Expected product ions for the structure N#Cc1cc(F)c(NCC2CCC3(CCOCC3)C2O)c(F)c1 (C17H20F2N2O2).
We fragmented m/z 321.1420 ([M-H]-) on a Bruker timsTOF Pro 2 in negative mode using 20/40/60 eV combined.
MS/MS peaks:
ion at 301.136, 100 C17H18FN2O2- / ion at 163.031, 72 / ion at 153.027, 71 C7H3F2N2- / ion at 136.020, 26 / ion at 133.020, 10 C7H2FN2- / ion at 321.142, 9 C17H19F2N2O2- / ion at 113.014, 6 C7HN2- / ion at 150.023, 5 / ion at 161.016, 4
